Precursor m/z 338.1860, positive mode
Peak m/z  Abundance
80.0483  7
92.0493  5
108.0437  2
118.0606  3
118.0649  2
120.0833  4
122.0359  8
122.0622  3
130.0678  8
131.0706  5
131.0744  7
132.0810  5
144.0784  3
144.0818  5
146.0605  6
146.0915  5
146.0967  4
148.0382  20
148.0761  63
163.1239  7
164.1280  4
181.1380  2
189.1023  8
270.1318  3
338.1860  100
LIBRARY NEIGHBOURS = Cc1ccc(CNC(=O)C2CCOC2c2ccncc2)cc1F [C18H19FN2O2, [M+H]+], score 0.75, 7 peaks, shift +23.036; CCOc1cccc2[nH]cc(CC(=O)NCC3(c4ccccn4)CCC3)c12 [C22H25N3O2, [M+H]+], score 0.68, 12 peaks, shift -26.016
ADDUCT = [M+H]+
FORMULA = C20H23N3O2
FRAGMENTS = 189.1023 C11H13N2O+, 148.0761 C9H10NO+, 148.0382 C8H6NO2+
SMILES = O=C(C1CCOC1c1ccncc1)N1CCC(Cc2ccncc2)C1
INSTRUMENT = Bruker timsTOF Pro 2
COLLISION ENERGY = 20/40/60 eV combined
CCS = 198.0
